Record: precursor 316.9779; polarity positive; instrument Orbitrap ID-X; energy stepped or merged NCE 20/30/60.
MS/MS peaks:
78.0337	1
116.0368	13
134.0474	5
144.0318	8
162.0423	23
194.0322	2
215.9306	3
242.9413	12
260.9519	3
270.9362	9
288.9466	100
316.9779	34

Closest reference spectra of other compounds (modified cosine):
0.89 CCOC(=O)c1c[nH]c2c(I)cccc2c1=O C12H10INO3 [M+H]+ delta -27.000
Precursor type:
[M+H]+
What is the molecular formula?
C10H9IN2O2
Assign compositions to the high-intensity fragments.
288.9466 C8H6IN2O2+; 270.9362 C8H4IN2O+; 242.9413 C7H4IN2+; 162.0423 C8H6N2O2+; 144.0318 C8H4N2O+; 134.0474 C7H6N2O+; 116.0368 C7H4N2+
Detected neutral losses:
C2H4 (ethylene) to 288.9466, C2H6O (ethanol) to 270.9362
Can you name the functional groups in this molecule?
ester; pyridine; imidazole
What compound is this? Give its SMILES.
n12cc(I)ccc1nc(C(=O)OCC)c2
